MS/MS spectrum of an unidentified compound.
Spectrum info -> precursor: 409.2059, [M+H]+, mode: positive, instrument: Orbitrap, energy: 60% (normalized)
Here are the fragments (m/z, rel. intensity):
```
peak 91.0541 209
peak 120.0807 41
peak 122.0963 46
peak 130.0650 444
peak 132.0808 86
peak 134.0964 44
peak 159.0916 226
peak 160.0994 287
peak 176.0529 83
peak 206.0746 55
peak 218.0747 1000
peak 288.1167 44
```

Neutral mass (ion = [M+H]+): 409.2059 - 1.0073 = 408.1986 Da.
Accurate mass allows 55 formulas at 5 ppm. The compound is C23H28N4OS (+0.6 ppm, 12 rings plus double bonds).
With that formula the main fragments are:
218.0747 C11H12N3S+, loss of C12H17NO
176.0529 C10H10NS+, loss of C13H19N3O
132.0808 C9H10N+, loss of C14H19N3OS
130.0650 C9H8N+, loss of C14H21N3OS
91.0541 C7H7+, loss of C16H22N4OS; benzyl/tropylium
Which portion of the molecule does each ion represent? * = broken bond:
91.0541 *Cc1ccccc1
Answer: C23H28N4OS, c1(CCc2nnc(SCC(=O)Nc3c(C)cccc3C)n2CCC)ccccc1
